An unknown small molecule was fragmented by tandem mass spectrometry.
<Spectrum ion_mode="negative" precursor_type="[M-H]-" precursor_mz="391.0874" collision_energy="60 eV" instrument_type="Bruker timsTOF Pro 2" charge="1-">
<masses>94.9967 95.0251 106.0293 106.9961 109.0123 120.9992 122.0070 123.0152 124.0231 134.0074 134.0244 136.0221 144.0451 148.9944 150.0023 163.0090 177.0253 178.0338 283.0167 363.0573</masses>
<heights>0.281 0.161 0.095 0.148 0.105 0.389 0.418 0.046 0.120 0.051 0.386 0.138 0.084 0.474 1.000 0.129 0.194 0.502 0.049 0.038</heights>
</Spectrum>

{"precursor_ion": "C20H15N4O3S-", "fragments": "178.0338 C9H8NOS-, 150.0023 C7H4NOS-, 134.0244 C7H4NO2-, 122.0070 C6H4NS-, 120.9992 C6H3NS-", "formula": "C20H16N4O3S", "groups": "amide, lactam, thioether, benzene ring", "smiles": "O=C1CCSc2ccc(C(=O)Nc3ccc(Oc4cnccn4)cc3)cc2N1"}
